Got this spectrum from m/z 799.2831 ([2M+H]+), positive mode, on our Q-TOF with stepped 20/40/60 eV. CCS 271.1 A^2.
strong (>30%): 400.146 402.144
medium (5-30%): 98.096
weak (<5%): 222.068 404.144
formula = C18H26ClN3O3S
smiles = C1CC(NS(=O)(=O)C2CCCN(C(=O)c3cccc(Cl)c3)C2)CCN1C
